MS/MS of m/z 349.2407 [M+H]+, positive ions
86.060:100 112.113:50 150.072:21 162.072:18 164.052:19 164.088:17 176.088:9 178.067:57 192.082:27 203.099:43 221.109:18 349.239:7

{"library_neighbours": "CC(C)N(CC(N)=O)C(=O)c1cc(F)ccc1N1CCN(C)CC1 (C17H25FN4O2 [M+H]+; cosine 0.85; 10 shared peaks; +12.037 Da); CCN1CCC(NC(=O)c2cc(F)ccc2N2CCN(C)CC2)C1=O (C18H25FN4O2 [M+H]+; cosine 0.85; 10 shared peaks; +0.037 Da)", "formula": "C19H29FN4O", "groups": "amide, tertiary amine, aniline nitrogen, benzene ring, piperidine, piperazine, aryl fluoride", "smiles": "CCN1CCC(NC(=O)c2cc(F)ccc2N2CCN(C)CC2)CC1", "instrument": "Bruker timsTOF Pro 2", "collision_energy": "40 eV", "ccs": "184.1"}
